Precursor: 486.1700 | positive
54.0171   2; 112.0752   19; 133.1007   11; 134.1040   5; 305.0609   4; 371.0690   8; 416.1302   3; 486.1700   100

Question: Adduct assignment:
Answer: [M+H]+
Question: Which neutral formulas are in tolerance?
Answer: C32H23NO4 (0.0 ppm), C24H25ClFN5O3 (-0.6 ppm), C18H29F2N3O8S (-3.3 ppm); 158 CHNOPSFCl formulas within 5 ppm
Question: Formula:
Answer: C24H25ClFN5O3
Question: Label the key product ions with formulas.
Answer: 416.1302 C20H20ClFN5O2+, 112.0752 C6H10NO+
Question: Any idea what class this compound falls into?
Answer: Organoheterocyclic compounds > Diazanaphthalenes > Benzodiazines
Question: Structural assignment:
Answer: CN(C)CC=CC(=O)Nc1cc2c(Nc3ccc(F)c(Cl)c3)ncnc2cc1OC1CCOC1
Question: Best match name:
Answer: Afatinib
Question: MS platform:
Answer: Orbitrap ID-X
Question: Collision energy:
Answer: 20% (normalized)
